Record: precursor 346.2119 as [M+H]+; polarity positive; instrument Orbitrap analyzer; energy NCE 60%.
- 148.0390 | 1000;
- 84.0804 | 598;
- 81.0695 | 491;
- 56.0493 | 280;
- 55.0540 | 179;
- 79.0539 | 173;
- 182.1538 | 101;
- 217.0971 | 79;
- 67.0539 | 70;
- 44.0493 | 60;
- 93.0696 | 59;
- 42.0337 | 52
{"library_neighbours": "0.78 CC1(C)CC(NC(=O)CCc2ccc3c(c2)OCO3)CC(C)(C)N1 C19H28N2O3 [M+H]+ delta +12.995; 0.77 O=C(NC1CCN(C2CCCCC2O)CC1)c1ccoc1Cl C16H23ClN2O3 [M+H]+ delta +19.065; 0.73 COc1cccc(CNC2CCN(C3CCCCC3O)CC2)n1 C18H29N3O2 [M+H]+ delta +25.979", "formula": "C19H27N3O3", "fragments": "217.0971 C12H13N2O2+; 182.1538 C11H20NO+; 148.0390 C8H6NO2+; 84.0804 C5H10N+; 81.0695 C6H9+; 79.0539 C6H7+; 56.0493 C3H6N+; 55.0540 C4H7+", "smiles": "NC(=O)c1cccc(C(=O)NC2CCN(C3CCCCC3O)CC2)c1"}
